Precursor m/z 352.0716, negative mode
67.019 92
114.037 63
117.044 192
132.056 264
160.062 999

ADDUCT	[M-H]-
NEUTRAL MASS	353.0792
CANDIDATE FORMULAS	C16H12ClN7O (-0.9 ppm), C14H16F4NO3P (-4.3 ppm), C9H17ClN7O4P (+5.8 ppm), C9H14F2N7O4P (-6.8 ppm); 110 CHNOPSFCl formulas within 10 ppm
FORMULA	C16H12ClN7O
PRECURSOR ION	C16H11ClN7O-
FRAGMENTS	160.062 C7H6N5-, 117.044 C7H5N2-
GROUPS	benzene ring, pyridine, aryl chloride
SMILES	Clc1ccc(-c2noc(Cn3nnnc3Cc3ccccn3)n2)cc1
INSTRUMENT	Bruker timsTOF Pro 2
COLLISION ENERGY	40 eV
CCS	188.6
